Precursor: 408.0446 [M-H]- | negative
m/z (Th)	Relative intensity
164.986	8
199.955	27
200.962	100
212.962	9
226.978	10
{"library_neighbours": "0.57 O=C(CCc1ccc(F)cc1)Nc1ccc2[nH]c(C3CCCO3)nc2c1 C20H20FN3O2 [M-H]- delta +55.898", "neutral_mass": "409.0515", "formula": "C19H18Cl3N3O", "smiles": "O=c1[nH]c2cc(Cl)c(Cl)cc2n1C1CCN(Cc2ccc(Cl)cc2)CC1", "instrument": "Orbitrap ID-X", "collision_energy": "60% (normalized)"}
